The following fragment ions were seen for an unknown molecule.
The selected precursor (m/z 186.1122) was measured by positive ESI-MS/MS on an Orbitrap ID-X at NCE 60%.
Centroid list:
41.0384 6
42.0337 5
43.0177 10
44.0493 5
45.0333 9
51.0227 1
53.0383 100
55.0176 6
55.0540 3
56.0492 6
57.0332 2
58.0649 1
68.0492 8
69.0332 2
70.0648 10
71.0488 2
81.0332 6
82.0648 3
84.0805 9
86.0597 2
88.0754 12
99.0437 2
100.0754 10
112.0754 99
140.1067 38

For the [M+H]+ case the neutral comes to 186.1122 - 1.0073 = 185.1049 Da.
Tolerance 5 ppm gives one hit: C9H15NO3, mass error -1.5 ppm, RDBE 3.
Identify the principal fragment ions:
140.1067 C8H14NO+, loss of formic acid (or H2O + CO) (CH2O2)
112.0754 C6H10NO+, loss of C3H6O2
88.0754 C4H10NO+, loss of C5H6O2
70.0648 C4H8N+, loss of C5H8O3
53.0383 C4H5+, loss of C5H11NO3
Which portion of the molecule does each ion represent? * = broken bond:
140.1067 *C1(N2CCOCC2)CCC1
88.0754 *N1CCOCC1
53.0383 *C1(*)CCC1
The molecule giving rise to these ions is O=C(O)C1(N2CCOCC2)CCC1 (C9H15NO3).
What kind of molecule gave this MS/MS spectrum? Organic acids and derivatives / Carboxylic acids and derivatives
